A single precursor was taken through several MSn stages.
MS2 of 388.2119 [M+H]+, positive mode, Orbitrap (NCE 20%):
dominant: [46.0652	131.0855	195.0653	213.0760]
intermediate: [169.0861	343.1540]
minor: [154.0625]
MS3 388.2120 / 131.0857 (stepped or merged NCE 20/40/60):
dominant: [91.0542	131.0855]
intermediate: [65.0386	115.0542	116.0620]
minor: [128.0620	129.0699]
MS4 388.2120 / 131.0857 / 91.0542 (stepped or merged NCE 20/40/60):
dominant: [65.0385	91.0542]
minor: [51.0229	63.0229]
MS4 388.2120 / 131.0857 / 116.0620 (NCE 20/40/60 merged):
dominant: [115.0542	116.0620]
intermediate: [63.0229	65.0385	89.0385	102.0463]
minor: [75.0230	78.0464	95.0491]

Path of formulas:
C22H30NO5+, minus C12H19NO5 gives C10H11+, minus C3H4 gives C7H7+
C22H30NO5+, minus C12H19NO5 gives C10H11+, minus CH3 gives C9H8+
{"formula": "C22H29NO5", "class": "Benzoic acids and derivatives", "smiles": "O=C(OCC(CC)(c1ccccc1)N(C)C)c1cc(OC)c(OC)c(OC)c1", "name": "2-(dimethylamino)-2-phenylbutyl 3,4,5-trimethoxybenzoate"}
